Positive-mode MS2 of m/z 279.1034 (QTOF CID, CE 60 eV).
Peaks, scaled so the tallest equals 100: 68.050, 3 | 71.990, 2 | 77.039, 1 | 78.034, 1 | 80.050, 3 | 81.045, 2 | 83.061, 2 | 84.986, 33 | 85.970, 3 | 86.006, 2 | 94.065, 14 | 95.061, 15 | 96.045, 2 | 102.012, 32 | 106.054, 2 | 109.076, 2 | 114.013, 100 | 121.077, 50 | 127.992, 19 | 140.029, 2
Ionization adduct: [M+H]+
Predicted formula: C11H14N6OS
MS2 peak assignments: 127.992 C3H2N3OS+; 121.077 C7H9N2+; 114.013 C3H4N3S+; 102.012 C2H4N3S+; 95.061 C5H7N2+; 94.065 C6H8N+; 84.986 C2HN2S+; 68.050 C4H6N+
Substructure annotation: amide, tertiary amine, pyrazole
Report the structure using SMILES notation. Cc1cnn(C2CN(CC(=O)Nc3nncs3)C2)c1
